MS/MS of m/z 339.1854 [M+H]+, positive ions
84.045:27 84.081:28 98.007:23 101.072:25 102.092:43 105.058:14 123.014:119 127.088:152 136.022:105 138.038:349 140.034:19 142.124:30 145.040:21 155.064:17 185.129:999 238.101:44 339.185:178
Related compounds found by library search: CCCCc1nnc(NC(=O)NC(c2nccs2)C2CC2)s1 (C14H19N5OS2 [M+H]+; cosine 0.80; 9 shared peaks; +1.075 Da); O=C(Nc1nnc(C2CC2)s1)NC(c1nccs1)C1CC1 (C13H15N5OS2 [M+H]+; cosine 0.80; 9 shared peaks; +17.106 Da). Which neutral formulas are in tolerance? C16H26N4O2S (+1.4 ppm), C15H31ClN2O2S (-4.0 ppm), C16H23FN4O3 (+8.0 ppm), C13H28Cl2N6 (+8.5 ppm); 36 CHNOPSFCl formulas within 10 ppm. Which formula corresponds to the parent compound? C16H26N4O2S. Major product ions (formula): 185.129 C9H17N2O2+; 138.038 C7H8NS+; 136.022 C7H6NS+; 127.088 C6H11N2O+; 123.014 C6H5NS+. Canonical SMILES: CC(CNC(=O)NC(c1nccs1)C1CC1)N1CCOCC1C. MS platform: Bruker timsTOF Pro 2. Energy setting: stepped 20/40/60 eV. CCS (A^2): 179.4.
